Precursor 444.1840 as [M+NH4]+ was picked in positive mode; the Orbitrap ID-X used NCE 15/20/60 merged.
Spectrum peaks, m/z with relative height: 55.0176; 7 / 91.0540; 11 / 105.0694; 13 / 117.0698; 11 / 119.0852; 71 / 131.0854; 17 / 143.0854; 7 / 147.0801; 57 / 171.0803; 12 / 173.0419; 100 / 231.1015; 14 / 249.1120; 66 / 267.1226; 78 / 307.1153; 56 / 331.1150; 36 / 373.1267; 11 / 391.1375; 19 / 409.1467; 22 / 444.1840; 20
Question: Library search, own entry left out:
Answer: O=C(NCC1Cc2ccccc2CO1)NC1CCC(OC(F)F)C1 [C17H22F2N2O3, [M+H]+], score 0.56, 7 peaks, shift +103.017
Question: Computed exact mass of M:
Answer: 426.1501
Question: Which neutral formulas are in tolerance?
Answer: C24H26O5S (+0.2 ppm), C19H26F4O4S (+3.2 ppm), C17H29ClFN2O5P (+3.5 ppm), C17H28F6OS2 (+3.7 ppm); 101 CHNOPSFCl formulas within 5 ppm
Question: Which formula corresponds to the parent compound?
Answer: C24H26O5S
Question: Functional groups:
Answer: alcohol; benzene ring; thiophene
Question: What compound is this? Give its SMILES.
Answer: c1cc(C)c(Cc2ccc(-c3ccccc3)s2)cc1C1OC(CO)C(O)C(O)C1O
